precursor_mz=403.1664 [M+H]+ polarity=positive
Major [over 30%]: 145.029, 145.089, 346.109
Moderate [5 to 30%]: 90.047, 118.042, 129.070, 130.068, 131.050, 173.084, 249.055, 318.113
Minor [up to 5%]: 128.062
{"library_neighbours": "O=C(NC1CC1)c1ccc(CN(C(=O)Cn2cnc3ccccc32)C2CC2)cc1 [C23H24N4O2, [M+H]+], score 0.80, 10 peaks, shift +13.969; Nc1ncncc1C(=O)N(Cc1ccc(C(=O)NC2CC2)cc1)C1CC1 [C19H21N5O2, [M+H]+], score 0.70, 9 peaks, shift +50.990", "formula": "C24H22N2O4", "fragments": "346.109 C21H16NO4+, 173.084 C11H11NO+, 145.089 C10H11N+, 145.029 C9H5O2+, 131.050 C9H7O+, 129.070 C10H9+, 118.042 C8H6O+, 90.047 C7H6+", "smiles": "O=C(NC1CC1)c1ccc(CN(C(=O)c2cc3ccccc3c(=O)o2)C2CC2)cc1", "instrument": "Bruker timsTOF Pro 2", "collision_energy": "40 eV", "ccs": "193.9"}
